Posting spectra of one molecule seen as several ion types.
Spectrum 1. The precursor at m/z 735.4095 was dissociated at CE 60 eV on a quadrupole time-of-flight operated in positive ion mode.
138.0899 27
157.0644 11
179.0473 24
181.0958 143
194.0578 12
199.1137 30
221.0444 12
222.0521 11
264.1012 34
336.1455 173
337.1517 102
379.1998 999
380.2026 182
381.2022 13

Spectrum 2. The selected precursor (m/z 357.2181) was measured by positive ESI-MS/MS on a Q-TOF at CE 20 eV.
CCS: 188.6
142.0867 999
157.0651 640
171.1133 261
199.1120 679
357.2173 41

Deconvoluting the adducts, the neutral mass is 356.2101 from 735.4095 as [2M+Na]+; 356.2108 from 357.2181 as [M+H]+.
- Proposed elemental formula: C21H28N2O3
- Assigned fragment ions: from the [2M+Na]+ precursor, 379.1998 C21H28N2NaO3+, 337.1517 C18H22N2NaO3+, 264.1012 C17H14NO2+, 181.0958 C7H14N2NaO2+
- Identify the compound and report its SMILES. C1CN(C(=O)NCc2c(OC(C)C)ccc3ccccc23)CCC1OC
